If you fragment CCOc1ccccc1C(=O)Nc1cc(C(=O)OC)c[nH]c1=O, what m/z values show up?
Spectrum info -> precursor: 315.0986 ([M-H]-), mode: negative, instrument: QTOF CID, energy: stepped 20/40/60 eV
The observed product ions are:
Large (30-100%) at m/z 315.0989 [C16H15N2O5-] / 167.0463 [C7H7N2O3-].
Medium (5-30%) at m/z 287.0679 [C14H11N2O5-] / 269.0573 [C14H9N2O4-] / 193.0253 [C8H5N2O4-] / 166.0383 [C7H6N2O3-] / 151.0153 [C6H3N2O3-] / 134.0122 [C6H2N2O2-] / 108.0331 [C5H4N2O-] / 107.0253 [C5H3N2O-] / 93.0353 [C6H5O-].
Small (0-5%) at m/z 210.0433 / 118.0298 [C7H4NO-].
